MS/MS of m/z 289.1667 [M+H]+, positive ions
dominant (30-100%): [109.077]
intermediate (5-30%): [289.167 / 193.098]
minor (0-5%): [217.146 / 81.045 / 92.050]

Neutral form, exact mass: 288.1586. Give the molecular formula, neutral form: C15H20N4O2. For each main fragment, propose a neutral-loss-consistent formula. 193.098 C10H13N2O2+; 109.077 C6H9N2+. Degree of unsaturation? 8. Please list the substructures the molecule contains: carboxylic acid; tertiary amine; pyridine; imidazole. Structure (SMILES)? C(=O)(O)CCN(Cc1cccnc1)Cc1nccn1CC. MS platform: Bruker timsTOF Pro 2. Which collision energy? 20 eV.
